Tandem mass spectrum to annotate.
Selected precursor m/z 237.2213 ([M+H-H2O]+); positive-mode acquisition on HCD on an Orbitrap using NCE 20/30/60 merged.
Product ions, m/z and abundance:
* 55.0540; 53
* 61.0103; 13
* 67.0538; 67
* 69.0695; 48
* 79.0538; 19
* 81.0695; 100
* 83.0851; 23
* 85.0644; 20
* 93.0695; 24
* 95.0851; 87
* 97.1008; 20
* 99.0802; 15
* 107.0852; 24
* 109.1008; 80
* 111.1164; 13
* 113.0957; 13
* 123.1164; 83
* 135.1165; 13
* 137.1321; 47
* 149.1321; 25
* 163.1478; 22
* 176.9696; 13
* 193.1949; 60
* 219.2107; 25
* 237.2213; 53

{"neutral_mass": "254.2246", "fragments": "123.1164 C9H15+; 109.1008 C8H13+; 95.0851 C7H11+; 81.0695 C6H9+; 67.0538 C5H7+", "formula": "C16H30O2", "class": "Organic oxygen compounds / Organooxygen compounds", "smiles": "CC1(C)CCCC2(C)C1CCC(C)(O)C2CCO", "name": "Ambroxdiol"}
